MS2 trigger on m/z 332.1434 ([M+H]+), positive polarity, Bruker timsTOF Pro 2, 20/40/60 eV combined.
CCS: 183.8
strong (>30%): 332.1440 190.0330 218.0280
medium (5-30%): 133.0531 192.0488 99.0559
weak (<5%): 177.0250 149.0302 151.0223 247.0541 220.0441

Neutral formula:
C17H21N3O2S
Resolved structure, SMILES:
COc1ccc(-c2ncc(C(=O)N3CCC(N)CC3C)s2)cc1
